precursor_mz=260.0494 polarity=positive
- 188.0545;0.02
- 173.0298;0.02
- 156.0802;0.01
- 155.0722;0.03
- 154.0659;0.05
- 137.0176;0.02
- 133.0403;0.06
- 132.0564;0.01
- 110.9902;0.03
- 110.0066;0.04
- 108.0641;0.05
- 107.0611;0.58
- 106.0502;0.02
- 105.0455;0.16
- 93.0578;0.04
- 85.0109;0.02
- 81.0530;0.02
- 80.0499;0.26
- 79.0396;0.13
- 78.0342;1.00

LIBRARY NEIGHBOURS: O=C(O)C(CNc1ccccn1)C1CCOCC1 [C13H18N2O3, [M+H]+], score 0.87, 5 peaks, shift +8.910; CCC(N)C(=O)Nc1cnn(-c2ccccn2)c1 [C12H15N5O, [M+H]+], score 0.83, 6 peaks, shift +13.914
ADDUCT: [M+H]+
CANDIDATE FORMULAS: C6H8F3N3O5 (+2.0 ppm), C12H9N3O2S (+2.2 ppm), C10H14NO3PS (-4.2 ppm), C5H12ClFN5O2P (+7.7 ppm), C14H10ClNO2 (+8.2 ppm); 31 CHNOPSFCl formulas within 10 ppm
FORMULA: C12H9N3O2S
SMILES: O=c1oc(-c2cccs2)nn1Cc1ccccn1
NAME: 3-[(pyridin-2-yl)methyl]-5-(thiophen-2-yl)-2,3-dihydro-1,3,4-oxadiazol-2-one
INSTRUMENT: Bruker timsTOF Pro 2
COLLISION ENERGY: 40 eV
CCS: 155.2
